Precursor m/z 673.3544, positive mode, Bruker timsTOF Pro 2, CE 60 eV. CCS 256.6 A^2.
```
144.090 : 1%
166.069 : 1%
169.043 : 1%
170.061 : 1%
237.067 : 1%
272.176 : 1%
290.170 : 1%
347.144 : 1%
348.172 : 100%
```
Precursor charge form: [2M+Na]+. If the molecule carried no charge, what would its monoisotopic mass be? 325.1824. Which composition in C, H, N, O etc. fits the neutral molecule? C16H27N3O2S. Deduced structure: Cc1nn(C(C)(C)C)cc1C(=O)N1CCS(=O)C(C)(C)CC1.
